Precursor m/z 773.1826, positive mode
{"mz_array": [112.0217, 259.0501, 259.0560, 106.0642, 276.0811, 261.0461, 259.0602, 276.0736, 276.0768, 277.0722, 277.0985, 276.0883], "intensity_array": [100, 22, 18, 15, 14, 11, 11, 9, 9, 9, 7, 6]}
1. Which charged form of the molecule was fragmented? [2M+H]+
2. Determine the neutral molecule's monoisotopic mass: 386.0871
3. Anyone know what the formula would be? C18H18N4O2S2
4. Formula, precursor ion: C36H37N8O4S4+
5. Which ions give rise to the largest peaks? 112.0217 C5H6NS+, 106.0642 C7H8N+
6. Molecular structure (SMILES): CC(NC(=O)c1ccc(C(=O)NC(C)c2cncs2)cc1)c1cncs1
7. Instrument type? Bruker timsTOF Pro 2
8. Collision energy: 60 eV
9. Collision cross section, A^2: 267.3
